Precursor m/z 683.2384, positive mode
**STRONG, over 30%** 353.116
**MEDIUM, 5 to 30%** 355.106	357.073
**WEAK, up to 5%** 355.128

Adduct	[2M+Na]+
Neutral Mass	330.1263
Formula	C15H18N6OS
Precursor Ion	C30H36N12NaO2S2+
Instrument	Bruker timsTOF Pro 2
Collision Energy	60 eV
Ccs	252.6
